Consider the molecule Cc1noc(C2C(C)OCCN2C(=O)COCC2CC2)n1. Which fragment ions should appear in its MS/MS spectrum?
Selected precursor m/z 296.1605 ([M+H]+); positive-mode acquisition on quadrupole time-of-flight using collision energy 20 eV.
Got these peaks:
mass_to_charge = [100.0767, 139.0876, 158.0821, 184.0613, 196.1089, 212.1288, 242.1143, 296.1610];
abundance = [39.7, 17.8, 100.0, 23.2, 28.9, 18.5, 57.0, 17.8];
ion = ["C5H10NO+", "C7H11N2O+", "C7H12NO3+", "", "C9H14N3O2+", "C11H18NO3+", "C10H16N3O4+", "C14H22N3O4+"]
Ion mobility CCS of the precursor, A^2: 168.7
